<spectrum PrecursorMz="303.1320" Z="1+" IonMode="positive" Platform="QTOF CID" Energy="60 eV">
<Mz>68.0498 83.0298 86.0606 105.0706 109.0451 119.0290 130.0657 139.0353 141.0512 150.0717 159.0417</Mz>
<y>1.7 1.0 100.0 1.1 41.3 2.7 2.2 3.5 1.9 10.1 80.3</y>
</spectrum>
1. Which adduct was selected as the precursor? [M+H]+
2. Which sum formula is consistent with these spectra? C14H17F3N2O2
3. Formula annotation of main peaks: 159.0417 C8H6F3+; 150.0717 C9H9FN+; 139.0353 C8H5F2+; 109.0451 C7H6F+; 86.0606 C4H8NO+
4. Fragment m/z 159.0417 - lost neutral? C6H12N2O2
5. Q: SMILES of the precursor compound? CN(Cc1ccccc1C(F)(F)F)C(=O)C1COCCN1
6. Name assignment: N-methyl-N-{[2-(trifluoromethyl)phenyl]methyl}morpholine-3-carboxamide
